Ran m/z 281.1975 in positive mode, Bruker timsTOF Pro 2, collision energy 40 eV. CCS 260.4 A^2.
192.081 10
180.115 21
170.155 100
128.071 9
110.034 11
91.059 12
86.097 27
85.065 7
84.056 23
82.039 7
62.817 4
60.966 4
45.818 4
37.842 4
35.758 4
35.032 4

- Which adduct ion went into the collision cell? [M+H]+
- Which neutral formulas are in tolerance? C14H24N4O2 (+1.1 ppm), C12H29N2O3P (-4.8 ppm), C13H28O6 (+5.8 ppm); 7 CHNOPSFCl formulas within 10 ppm
- What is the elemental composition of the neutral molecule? C14H24N4O2
- Deduced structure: CC(C)CC(NC(=O)C(C)(C)C)C(=O)Nc1cn[nH]c1
